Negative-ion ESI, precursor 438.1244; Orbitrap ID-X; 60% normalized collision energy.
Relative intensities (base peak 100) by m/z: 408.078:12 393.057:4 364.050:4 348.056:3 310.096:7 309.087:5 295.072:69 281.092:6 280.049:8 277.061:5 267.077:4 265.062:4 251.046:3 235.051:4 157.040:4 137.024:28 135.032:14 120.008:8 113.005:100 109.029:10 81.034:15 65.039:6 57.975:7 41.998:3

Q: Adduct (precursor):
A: [M-H]-
Q: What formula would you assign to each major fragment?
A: 408.078 C19H14N5O4S-; 41.998 CNO-
Q: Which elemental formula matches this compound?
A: C21H21N5O4S
Q: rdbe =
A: 14
Q: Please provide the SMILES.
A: COc1cc(C(=O)Nc2ccc(-c3nn4c(C)nnc4s3)cc2C)cc(OC)c1OC
Q: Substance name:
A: 3,4,5-trimethoxy-N-[2-methyl-4-(3-methyl[1,2,4]triazolo[3,4-b][1,3,4]thiadiazol-6-yl)phenyl]benzamide
